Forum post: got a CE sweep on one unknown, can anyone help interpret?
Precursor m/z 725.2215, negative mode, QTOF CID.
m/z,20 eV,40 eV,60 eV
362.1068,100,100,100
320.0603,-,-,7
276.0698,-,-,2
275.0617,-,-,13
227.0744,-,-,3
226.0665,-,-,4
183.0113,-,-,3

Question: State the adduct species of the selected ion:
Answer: [2M-H]-
Question: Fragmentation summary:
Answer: 362.1068 C18H20NO5S-
Question: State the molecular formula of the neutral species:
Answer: C18H21NO5S
Question: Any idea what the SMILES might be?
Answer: CCCOc1cc(C)c(C)cc1S(=O)(=O)Nc1cccc(C(=O)O)c1
Question: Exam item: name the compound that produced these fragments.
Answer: 3-(4,5-dimethyl-2-propoxybenzenesulfonamido)benzoic acid
